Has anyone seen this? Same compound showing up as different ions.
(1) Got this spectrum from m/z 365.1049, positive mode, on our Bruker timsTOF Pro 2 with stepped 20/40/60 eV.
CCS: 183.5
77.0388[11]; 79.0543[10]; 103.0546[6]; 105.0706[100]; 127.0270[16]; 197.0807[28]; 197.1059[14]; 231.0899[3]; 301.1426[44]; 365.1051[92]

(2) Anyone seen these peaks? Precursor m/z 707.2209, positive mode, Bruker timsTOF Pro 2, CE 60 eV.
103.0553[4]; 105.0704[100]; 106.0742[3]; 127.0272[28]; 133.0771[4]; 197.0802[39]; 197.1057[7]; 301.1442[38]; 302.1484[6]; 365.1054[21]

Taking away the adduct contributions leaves 342.1157 from 365.1049 as [M+Na]+; 342.1158 from 707.2209 as [2M+Na]+.
Q: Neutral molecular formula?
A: C17H18N4O2S
Q: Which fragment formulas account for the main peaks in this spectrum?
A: from the [M+Na]+ precursor, 197.0807 C9H10N4Na+, 105.0706 C8H9+, 103.0546 C8H7+, 79.0543 C6H7+, 77.0388 C6H5+
Q: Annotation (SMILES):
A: c1cc(CS(=O)(=O)c2nnc(-c3ccccn3)n2CC)ccc1C
